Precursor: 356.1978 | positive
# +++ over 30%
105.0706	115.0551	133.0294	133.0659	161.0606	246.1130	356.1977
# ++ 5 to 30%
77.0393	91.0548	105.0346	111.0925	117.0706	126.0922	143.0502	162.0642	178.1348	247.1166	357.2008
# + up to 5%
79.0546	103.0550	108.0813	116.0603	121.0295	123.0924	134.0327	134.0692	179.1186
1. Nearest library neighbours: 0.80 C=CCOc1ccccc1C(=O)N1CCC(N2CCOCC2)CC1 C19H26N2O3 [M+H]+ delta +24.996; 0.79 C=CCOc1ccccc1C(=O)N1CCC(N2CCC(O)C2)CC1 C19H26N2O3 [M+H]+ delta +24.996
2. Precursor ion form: [M+H]+
3. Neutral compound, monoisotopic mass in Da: 355.1896
4. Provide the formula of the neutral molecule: C20H25N3O3
5. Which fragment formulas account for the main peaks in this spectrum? 246.1130 C14H16NO3+; 178.1348 C10H16N3+; 161.0606 C10H9O2+; 133.0659 C9H9O+; 133.0294 C8H5O2+; 115.0551 C9H7+; 105.0706 C8H9+; 77.0393 C6H5+
6. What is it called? 2-cyclopropoxy-N-[(2R,3S)-2-(1,3,5-trimethyl-1H-pyrazol-4-yl)oxolan-3-yl]benzamide
7. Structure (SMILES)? Cc1nn(C)c(C)c1C1OCCC1NC(=O)c1ccccc1OC1CC1
8. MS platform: Bruker timsTOF Pro 2
9. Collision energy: 20/40/60 eV combined
10. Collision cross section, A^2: 187.4
